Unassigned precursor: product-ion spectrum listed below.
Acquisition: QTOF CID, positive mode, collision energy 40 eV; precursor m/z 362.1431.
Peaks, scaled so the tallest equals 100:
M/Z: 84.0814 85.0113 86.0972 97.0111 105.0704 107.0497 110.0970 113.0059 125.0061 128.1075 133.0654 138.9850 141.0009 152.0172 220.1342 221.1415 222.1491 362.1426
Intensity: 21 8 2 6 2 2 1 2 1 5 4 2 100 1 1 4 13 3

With [M+H]+ as the ion type, we get M = 362.1431 - 1.0073 = 361.1358.
formula_candidates=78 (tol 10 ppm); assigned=C19H23NO4S; error=+2.9 ppm; rdbe=9
Breaking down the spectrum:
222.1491 C13H20NO2+, loss of C6H4O2S
221.1415 C13H19NO2+, loss of C6H5O2S
141.0009 C6H5O2S+, loss of C13H19NO2
133.0654 C9H9O+, loss of C10H15NO3S
128.1075 C7H14NO+, loss of C12H10O3S
97.0111 C5H5S+, loss of C14H19NO4
85.0113 C4H5S+, loss of C15H19NO4
84.0814 C5H10N+, loss of C14H14O4S
Fragment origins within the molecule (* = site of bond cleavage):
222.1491 *N1CC(COc2ccccc2)OC(C)(C)C1
221.1415 *N1CC(COc2ccccc2)OC(C)(C)C1
141.0009 *Cc1ccsc1C(=O)O
133.0654 *CC(*)COc1ccccc1
Top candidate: 3-{[2,2-dimethyl-6-(phenoxymethyl)morpholin-4-yl]methyl}thiophene-2-carboxylic acid, C19H23NO4S, SMILES CC1(C)CN(Cc2ccsc2C(=O)O)CC(COc2ccccc2)O1
